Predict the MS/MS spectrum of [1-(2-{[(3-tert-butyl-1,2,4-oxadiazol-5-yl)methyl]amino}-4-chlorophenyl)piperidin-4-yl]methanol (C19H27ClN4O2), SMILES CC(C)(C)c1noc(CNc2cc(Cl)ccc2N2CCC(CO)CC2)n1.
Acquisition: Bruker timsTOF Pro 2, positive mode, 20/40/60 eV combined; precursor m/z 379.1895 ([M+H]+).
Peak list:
**large [> 30 %]** 253.111 [C13H18ClN2O+], 379.190 [C19H28ClN4O2+]
**medium [5–30 %]** 153.023 [C7H6ClN2+], 167.038 [C8H8ClN2+], 207.069 [C11H12ClN2+], 237.080 [C12H14ClN2O+], 251.096 [C13H16ClN2O+], 323.128 [C15H20ClN4O2+]
**small [≤ 5 %]** 179.039 [C9H8ClN2+], 193.054 [C10H10ClN2+]
